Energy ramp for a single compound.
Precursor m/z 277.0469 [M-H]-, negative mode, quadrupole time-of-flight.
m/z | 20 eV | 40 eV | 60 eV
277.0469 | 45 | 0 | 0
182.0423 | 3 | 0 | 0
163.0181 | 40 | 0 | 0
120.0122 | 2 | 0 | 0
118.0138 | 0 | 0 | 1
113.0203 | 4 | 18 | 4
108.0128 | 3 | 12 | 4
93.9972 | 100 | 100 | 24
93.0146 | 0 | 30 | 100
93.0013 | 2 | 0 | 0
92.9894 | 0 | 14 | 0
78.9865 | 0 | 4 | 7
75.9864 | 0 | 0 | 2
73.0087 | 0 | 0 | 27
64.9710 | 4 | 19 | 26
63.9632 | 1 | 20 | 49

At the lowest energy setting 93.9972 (CH4NO2S-) is the base peak; at the highest, 93.0146 (C6H2F-) is.
1. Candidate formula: C10H12F2N2O3S
2. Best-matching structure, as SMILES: CNS(=O)(=O)CCNC(=O)c1cc(F)ccc1F
